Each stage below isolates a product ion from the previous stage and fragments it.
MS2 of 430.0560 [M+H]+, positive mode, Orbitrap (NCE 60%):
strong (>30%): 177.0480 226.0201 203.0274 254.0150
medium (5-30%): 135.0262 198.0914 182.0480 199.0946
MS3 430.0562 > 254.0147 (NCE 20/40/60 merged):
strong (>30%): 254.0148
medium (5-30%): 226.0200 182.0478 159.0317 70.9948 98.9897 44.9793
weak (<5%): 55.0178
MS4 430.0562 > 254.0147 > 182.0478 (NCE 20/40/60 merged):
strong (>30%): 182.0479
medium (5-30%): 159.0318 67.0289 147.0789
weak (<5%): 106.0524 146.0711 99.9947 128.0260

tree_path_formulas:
C19H17ClN5OS2+ -(C9H8N2S)-> C10H9ClN3OS+
Formula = C19H16ClN5OS2
Smiles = Cc1nn(-c2nc(CC(=O)Nc3nc(-c4ccccc4)cs3)cs2)c(C)c1Cl
